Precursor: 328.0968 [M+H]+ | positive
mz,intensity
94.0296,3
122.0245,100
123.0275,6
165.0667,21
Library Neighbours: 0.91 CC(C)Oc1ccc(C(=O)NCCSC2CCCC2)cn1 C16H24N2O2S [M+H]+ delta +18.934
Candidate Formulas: C13H17N3O5S (+1.9 ppm), C12H22ClNO5S (-3.7 ppm), C11H14FN7O2S (-5.7 ppm), C8H15F2N7O3S (-9.1 ppm); 68 CHNOPSFCl formulas within 10 ppm
Formula: C13H17N3O5S
Precursor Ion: C13H18N3O5S+
Name: N-[1-(1,1-dioxo-1lambda6-thiomorpholin-4-yl)-1-oxopropan-2-yl]-2-hydroxypyridine-3-carboxamide
Smiles: CC(NC(=O)c1cccnc1O)C(=O)N1CCS(=O)(=O)CC1
Instrument: Bruker timsTOF Pro 2
Collision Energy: 40 eV
Ccs: 176.1
